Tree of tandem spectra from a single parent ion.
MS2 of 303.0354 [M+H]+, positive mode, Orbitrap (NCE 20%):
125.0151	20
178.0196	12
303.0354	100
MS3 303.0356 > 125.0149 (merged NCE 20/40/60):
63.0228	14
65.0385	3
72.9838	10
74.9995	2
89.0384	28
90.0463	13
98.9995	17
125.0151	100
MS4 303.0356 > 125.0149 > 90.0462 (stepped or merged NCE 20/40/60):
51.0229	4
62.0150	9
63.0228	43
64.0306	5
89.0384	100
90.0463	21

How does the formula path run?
C15H12ClN2OS+ -(C8H6N2OS)-> C7H6Cl+ -(Cl)-> C7H6+
Formula	C15H11ClN2OS
Smiles	c1cc(-c2ccco2)nnc1SCc1cccc(Cl)c1
